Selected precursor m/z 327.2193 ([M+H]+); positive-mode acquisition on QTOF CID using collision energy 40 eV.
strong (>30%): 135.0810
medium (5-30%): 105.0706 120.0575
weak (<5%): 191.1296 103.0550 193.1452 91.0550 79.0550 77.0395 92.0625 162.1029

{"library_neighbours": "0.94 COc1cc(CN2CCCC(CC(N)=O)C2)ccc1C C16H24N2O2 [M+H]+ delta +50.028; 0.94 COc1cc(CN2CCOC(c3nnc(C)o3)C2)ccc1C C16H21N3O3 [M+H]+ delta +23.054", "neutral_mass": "326.2107", "formula": "C19H26N4O", "precursor_ion": "C19H27N4O+", "fragments": "191.1296 C10H15N4+, 135.0810 C9H11O+, 120.0575 C6H6N3+, 105.0706 C8H9+, 103.0550 C8H7+", "smiles": "C1C(c2n[nH]c(C3CC3)n2)CCCN1Cc1ccc(C)c(OC)c1"}
